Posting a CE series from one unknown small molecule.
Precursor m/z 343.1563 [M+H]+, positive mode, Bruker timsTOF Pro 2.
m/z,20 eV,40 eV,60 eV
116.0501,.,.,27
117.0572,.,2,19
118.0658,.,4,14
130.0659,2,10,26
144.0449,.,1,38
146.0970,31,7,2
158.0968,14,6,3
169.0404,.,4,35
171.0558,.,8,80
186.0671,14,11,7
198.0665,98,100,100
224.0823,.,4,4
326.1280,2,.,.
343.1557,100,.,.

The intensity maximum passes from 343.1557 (C21H19N4O+) at low energy to 198.0665 (C11H8N3O+) at high energy.
{"fragments": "198.0665 C11H8N3O+, 186.0671 C10H8N3O+, 171.0558 C10H7N2O+, 169.0404 C10H5N2O+, 158.0968 C11H12N+, 146.0970 C10H12N+, 130.0659 C9H8N+, 118.0658 C8H8N+", "formula": "C21H18N4O", "smiles": "c1cncc(C2N(c3ncnc4c3oc3ccccc34)CC23CCC3)c1"}
